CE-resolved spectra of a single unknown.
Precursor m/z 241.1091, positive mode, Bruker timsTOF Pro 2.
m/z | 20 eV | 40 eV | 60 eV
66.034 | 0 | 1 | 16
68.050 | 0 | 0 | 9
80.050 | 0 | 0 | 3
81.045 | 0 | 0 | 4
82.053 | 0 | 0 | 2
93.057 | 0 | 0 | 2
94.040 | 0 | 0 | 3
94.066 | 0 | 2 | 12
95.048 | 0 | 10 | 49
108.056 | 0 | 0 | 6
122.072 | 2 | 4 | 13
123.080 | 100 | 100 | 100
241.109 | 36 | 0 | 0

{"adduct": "[M+H]+", "fragments": "122.072 C6H8N3+, 95.048 C6H7O+", "formula": "C13H12N4O", "smiles": "N#Cc1ccc(OCc2nnc3n2CCC3)cc1"}
